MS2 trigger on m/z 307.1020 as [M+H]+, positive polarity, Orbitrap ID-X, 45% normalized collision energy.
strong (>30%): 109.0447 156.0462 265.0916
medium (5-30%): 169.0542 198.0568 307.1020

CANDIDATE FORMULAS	C12H17F2N2O3P (+0.8 ppm), C14H15FN4OS (-1.1 ppm), C8H14F4N4O4 (-1.3 ppm), C14H21ClFO2P (-1.5 ppm), C11H16F2N4O2S (-4.8 ppm); 26 CHNOPSFCl formulas within 5 ppm
FORMULA	C14H15FN4OS
FRAGMENTS	265.0916 C12H14FN4S+; 156.0462 C5H8N4S+; 109.0447 C7H6F+
NEUTRAL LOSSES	C2H2O (ketene) to 265.0916
DIAGNOSTIC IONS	109.0447 = fluorobenzyl
RDBE	9
GROUPS	amide, thioether, benzene ring, aryl fluoride
SMILES	CC(=O)N1CCCn2c(SCc3ccc(F)cc3)nnc21
